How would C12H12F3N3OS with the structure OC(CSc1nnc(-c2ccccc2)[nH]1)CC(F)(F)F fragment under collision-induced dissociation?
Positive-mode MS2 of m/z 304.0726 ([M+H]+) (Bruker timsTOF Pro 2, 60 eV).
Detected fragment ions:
mz_values = { 104.050, 77.039, 178.043, 103.042, 119.060, 120.068, 77.020, 118.053 };
intensity_values = { 100, 24, 10, 9, 9, 8, 6, 4 };
ion = ["", "C6H5+", "C8H8N3S+", "", "", "", "C3H3F2+", ""]
